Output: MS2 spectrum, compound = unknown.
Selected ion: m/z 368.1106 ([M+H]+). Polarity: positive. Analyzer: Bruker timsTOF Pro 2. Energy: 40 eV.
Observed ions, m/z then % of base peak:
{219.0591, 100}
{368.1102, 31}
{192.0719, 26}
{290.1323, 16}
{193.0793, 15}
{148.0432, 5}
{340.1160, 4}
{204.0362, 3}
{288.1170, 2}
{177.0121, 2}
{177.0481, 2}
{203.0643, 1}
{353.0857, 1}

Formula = C16H21N3O3S2
Smiles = CC(C)c1nc2ccc(NC(=O)C3CCCN3S(C)(=O)=O)cc2s1
